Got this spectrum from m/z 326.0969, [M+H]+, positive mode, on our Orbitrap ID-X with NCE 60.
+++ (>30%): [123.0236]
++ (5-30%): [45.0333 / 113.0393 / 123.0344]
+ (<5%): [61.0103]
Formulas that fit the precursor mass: C14H16FN3O3S (-0.1 ppm), C22H12FNO (-2.1 ppm), C9H16F5N3O2S (+4.0 ppm), C9H20ClN7S2 (-4.3 ppm); 33 CHNOPSFCl formulas within 5 ppm. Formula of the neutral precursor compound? C14H16FN3O3S. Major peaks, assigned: 123.0236 C7H4FO+; 45.0333 C2H5O+. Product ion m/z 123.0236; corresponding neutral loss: C7H13N3O2S. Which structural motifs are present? amide; thioether; benzene ring; aryl fluoride. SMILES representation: c1(SCCOCC)nnc(CNC(=O)c2ccc(F)cc2)o1.
